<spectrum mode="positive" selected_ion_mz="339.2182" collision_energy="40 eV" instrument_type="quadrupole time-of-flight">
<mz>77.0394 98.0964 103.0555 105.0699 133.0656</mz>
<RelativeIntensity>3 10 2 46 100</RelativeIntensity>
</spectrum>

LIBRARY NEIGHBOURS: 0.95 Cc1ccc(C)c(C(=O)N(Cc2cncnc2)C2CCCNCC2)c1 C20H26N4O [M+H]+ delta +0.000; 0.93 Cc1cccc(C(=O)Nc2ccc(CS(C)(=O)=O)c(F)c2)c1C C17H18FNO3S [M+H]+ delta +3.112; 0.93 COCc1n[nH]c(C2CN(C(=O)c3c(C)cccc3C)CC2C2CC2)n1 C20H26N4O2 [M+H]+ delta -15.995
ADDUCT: [M+H]+
NEUTRAL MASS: 338.2107
CANDIDATE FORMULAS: C20H26N4O (+0.8 ppm), C18H31N2O2P (-4.1 ppm), C19H31ClN2O (-4.6 ppm); 25 CHNOPSFCl formulas within 10 ppm
FORMULA: C20H26N4O
FRAGMENTS: 133.0656 C9H9O+, 105.0699 C8H9+, 98.0964 C6H12N+, 77.0394 C6H5+
SMILES: Cc1cccc(C(=O)N(Cc2cncnc2)C2CCCNCC2)c1C
